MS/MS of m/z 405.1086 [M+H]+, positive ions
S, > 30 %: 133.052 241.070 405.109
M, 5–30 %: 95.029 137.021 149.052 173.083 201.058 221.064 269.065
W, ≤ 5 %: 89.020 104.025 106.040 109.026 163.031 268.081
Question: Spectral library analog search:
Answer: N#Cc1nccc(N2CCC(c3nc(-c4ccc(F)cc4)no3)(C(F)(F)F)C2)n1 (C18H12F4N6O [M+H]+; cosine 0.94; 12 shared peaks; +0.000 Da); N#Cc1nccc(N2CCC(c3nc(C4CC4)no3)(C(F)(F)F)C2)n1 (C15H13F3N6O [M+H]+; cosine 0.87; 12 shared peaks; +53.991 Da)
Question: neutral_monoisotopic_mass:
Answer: 404.1009
Question: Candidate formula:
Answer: C18H12F4N6O
Question: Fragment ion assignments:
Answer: 269.065 C11H8F3N4O+; 104.025 C5H2N3+; 95.029 C6H4F+
Question: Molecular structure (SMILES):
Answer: N#Cc1nccc(N2CCC(c3nc(-c4cccc(F)c4)no3)(C(F)(F)F)C2)n1
Question: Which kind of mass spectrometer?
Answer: Bruker timsTOF Pro 2
Question: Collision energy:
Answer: 20/40/60 eV combined
Question: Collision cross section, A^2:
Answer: 192.8
